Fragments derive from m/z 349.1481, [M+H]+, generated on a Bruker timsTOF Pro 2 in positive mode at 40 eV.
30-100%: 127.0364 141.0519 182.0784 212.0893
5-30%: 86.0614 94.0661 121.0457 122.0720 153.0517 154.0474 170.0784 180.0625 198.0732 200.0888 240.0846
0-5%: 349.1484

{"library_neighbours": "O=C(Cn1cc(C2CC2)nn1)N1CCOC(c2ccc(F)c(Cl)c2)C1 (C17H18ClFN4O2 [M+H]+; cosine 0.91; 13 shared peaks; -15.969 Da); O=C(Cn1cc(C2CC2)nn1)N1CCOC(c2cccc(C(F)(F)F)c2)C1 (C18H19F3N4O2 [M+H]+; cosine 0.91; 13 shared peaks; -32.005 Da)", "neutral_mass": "348.1398", "candidate_formulas": "C9H20ClF3N8O (+2.2 ppm), C17H18F2N4O2 (+3.0 ppm), C19H24O4S (+3.7 ppm), C13H27Cl2FN2O3 (+7.3 ppm); 71 CHNOPSFCl formulas within 10 ppm", "formula": "C17H18F2N4O2", "precursor_ion": "C17H19F2N4O2+", "fragments": "212.0893 C11H12F2NO+; 182.0784 C10H10F2N+; 141.0519 C8H7F2+; 127.0364 C7H5F2+; 86.0614 C4H8NO+", "name": "2-(4-cyclopropyl-1H-1,2,3-triazol-1-yl)-1-[2-(2,4-difluorophenyl)morpholin-4-yl]ethan-1-one", "smiles": "O=C(Cn1cc(C2CC2)nn1)N1CCOC(c2ccc(F)cc2F)C1"}
